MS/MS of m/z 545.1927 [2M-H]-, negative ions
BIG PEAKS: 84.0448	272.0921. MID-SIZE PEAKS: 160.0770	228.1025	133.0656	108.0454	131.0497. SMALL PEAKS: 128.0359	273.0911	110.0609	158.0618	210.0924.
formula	C15H15NO4
smiles	Cc1c(CNC(=O)C2CC2C(=O)O)oc2ccccc12
instrument	Bruker timsTOF Pro 2
collision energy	60 eV
ccs	226.8
